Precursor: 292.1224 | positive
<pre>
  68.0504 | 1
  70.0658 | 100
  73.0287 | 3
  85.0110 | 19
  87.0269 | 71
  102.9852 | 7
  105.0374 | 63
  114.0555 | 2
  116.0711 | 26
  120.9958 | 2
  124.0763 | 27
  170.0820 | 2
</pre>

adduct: [M+H]+
candidate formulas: C12H21NO5S (+3.7 ppm), C10H18FN5O2S (-4.8 ppm), C10H15F6N3 (-6.5 ppm); 27 CHNOPSFCl formulas within 10 ppm
formula: C12H21NO5S
fragments: 124.0763 C7H10NO+; 116.0711 C5H10NO2+; 105.0374 C4H9OS+; 102.9852 C3H3O2S+; 87.0269 C4H7S+; 85.0110 C4H5S+; 73.0287 C3H5O2+; 70.0658 C4H8N+
diagnostic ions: 70.0658 = pyrrolinium (proline/pyrrolidine immonium)
rdbe: 3
smiles: CC(C)CS(=O)(=O)CCC(=O)N1CCCC1C(=O)O
instrument: Bruker timsTOF Pro 2
collision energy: 40 eV
